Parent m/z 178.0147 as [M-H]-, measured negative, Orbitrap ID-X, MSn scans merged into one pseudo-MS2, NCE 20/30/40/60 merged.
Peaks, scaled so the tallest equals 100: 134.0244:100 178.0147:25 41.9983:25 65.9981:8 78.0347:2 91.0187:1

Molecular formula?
C8H5NO4
Which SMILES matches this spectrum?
O=C(O)c1ccc2[nH]c(=O)oc2c1
